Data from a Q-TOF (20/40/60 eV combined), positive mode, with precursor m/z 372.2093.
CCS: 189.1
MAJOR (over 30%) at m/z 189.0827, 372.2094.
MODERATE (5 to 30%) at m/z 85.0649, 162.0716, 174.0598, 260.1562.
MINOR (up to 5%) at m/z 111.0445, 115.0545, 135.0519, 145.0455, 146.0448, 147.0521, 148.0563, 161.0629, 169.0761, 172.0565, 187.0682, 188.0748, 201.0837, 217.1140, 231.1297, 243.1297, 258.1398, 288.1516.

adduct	[M+H]+
formula	C21H26FN3O2
smiles	CC1CCOC1C(=O)N1Cc2cnn(-c3ccc(F)cc3)c2CC(C)(C)C1
